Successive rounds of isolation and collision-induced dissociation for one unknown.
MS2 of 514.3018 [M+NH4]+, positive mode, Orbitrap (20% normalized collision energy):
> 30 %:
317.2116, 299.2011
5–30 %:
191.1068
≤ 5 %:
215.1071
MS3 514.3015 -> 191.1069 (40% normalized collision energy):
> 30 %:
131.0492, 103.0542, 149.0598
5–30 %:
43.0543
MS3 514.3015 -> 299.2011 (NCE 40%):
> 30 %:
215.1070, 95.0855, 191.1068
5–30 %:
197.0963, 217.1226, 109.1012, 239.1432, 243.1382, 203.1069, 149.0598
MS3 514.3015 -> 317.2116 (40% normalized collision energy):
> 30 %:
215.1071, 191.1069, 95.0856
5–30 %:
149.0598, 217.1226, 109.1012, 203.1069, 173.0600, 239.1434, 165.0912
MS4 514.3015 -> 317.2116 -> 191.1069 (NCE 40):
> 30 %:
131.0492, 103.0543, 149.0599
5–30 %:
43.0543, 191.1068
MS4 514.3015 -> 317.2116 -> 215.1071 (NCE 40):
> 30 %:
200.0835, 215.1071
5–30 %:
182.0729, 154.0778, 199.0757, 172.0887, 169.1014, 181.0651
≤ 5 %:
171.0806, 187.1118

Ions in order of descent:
C26H44NO9+ -(C14H29NO7)-> C12H15O2+
C26H44NO9+ -(C6H17NO7)-> C20H27O2+
C26H44NO9+ -(C6H15NO6)-> C20H29O3+ -(C8H14O)-> C12H15O2+
C26H44NO9+ -(C6H15NO6)-> C20H29O3+ -(C6H14O)-> C14H15O2+
Which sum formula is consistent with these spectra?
C26H40O9
Structure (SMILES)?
CC(C)c1cc2c(c(O)c1OC1OC(CO)C(O)C(O)C1O)CC1(O)CCC(O)C(C)(C)C1CC2
